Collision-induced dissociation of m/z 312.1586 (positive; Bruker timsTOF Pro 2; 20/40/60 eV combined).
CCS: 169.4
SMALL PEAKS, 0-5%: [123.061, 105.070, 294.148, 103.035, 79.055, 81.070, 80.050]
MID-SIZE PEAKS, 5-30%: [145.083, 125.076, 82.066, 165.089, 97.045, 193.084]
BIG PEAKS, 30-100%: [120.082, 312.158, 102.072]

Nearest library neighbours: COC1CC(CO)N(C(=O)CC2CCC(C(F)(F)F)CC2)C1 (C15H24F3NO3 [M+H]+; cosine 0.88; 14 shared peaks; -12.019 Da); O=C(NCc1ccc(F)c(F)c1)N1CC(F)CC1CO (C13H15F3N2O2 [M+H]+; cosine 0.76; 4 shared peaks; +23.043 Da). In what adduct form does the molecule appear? [M+H]+. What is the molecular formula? C14H21F4NO2. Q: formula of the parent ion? C14H22F4NO2+. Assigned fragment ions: 145.083 C8H11F2+, 125.076 C8H10F+, 120.082 C5H11FNO+, 102.072 C5H9FN+, 82.066 C5H8N+. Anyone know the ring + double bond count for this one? 3. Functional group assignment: amide; alcohol; pyrrolidine; trifluoromethyl. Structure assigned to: 1-[(2S,4S)-4-fluoro-2-(hydroxymethyl)pyrrolidin-1-yl]-2-[4-(trifluoromethyl)cyclohexyl]ethan-1-one. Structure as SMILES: O=C(CC1CCC(C(F)(F)F)CC1)N1CC(F)CC1CO.
